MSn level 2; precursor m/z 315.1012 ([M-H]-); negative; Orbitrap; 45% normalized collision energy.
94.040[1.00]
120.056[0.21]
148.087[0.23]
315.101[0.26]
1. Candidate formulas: C16H16F4O2 (-0.5 ppm), C12H22ClFO6 (-1.3 ppm), C16H17ClN4O (-1.9 ppm), C9H13F5N6O (+4.4 ppm), C10H22Cl2N4O3 (+5.0 ppm); 32 CHNOPSFCl formulas within 5 ppm
2. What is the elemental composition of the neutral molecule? C16H17ClN4O
3. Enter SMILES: O=C(c1ccccc1Cl)N1CCC(Nc2ccncn2)CC1
